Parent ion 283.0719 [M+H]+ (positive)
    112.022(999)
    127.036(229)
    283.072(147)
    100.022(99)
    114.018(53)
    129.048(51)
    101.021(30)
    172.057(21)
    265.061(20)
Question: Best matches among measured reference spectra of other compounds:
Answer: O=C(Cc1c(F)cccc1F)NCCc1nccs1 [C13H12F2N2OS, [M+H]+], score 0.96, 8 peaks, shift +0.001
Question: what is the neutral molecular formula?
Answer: C13H12F2N2OS
Question: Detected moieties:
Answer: amide, benzene ring, thiazole, aryl fluoride
Question: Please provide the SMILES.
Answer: O=C(Cc1ccc(F)c(F)c1)NCCc1nccs1
Question: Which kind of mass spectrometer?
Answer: Bruker timsTOF Pro 2
Question: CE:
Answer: stepped 20/40/60 eV
Question: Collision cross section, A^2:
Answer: 162.6
